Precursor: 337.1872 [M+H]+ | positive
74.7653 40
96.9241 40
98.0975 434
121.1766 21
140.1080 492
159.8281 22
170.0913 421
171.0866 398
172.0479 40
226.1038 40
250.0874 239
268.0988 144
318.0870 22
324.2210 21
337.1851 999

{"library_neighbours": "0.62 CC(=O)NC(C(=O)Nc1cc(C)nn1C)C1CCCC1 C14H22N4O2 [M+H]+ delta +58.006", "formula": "C16H24N4O4", "precursor_ion": "C16H25N4O4+", "smiles": "CC(=O)NC(CC1CCC1)C(=O)N1CC(OCc2nc(C)no2)C1", "instrument": "Bruker timsTOF Pro 2", "collision_energy": "20 eV", "ccs": "249.5"}
